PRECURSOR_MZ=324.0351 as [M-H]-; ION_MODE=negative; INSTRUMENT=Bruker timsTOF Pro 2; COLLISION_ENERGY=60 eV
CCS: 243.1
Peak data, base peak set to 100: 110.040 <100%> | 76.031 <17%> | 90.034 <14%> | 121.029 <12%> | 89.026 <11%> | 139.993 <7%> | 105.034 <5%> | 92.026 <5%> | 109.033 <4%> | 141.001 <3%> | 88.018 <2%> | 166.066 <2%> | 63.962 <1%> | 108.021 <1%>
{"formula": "C14H12FNO5S", "smiles": "COc1ccc(S(=O)(=O)Nc2ccccc2F)cc1C(=O)O"}
